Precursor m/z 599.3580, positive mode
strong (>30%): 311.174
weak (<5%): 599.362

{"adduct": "[2M+Na]+", "formula": "C17H24N2O2", "precursor_ion": "C34H48N4NaO4+", "instrument": "Bruker timsTOF Pro 2", "collision_energy": "20/40/60 eV combined", "ccs": "246.6"}
